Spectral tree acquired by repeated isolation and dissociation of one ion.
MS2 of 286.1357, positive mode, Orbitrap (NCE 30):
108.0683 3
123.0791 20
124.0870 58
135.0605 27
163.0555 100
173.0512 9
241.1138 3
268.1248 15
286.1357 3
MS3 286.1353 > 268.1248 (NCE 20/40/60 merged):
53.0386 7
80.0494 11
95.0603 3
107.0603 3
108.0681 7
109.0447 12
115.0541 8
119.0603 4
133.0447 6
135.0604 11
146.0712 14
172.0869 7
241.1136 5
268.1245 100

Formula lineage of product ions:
C16H17FN3O+ -(H2O)-> C16H15FN3+
{"adduct": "[M+H]+", "formula": "C16H16FN3O", "smiles": "n1cnc(CNC(=O)C2CC2c2ccc(F)cc2)cc1C"}
